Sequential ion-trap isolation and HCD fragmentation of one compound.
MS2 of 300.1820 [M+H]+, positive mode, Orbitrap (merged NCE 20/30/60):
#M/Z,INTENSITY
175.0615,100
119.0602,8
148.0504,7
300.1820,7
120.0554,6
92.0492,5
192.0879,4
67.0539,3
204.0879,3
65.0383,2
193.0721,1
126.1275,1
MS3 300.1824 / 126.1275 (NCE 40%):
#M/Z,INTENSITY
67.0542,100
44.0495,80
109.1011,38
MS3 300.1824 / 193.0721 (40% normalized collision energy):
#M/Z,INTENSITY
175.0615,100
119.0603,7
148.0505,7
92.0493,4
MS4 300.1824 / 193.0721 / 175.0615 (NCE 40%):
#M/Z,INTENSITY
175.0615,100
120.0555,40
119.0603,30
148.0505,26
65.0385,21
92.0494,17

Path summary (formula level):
C16H22N5O+, minus C8H6N4O gives C8H16N+
Q: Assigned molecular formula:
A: C16H21N5O
Q: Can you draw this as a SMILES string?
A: Cn1ccc(-c2[nH]ncc2C(=O)NC2CC23CCCCC3)n1
